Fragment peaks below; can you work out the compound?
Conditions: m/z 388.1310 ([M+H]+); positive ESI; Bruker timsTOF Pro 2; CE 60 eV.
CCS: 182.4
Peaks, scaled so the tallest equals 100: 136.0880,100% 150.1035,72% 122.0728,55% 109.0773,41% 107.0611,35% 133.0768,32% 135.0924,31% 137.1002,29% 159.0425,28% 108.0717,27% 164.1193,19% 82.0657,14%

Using [M+H]+, the arithmetic 388.1310 - 1.0073 gives 387.1237 Da for M.
formula_candidates=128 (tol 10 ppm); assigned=C17H20F3N3O2S; error=+2.3 ppm; rdbe=8
Here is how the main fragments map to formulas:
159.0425 C8H6F3+, loss of C9H15N3O2S
82.0657 C5H8N+, loss of C12H13F3N2O2S
Note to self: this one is CN(C1CCCc2c1cnn2C)S(=O)(=O)Cc1ccccc1C(F)(F)F, C17H20F3N3O2S.
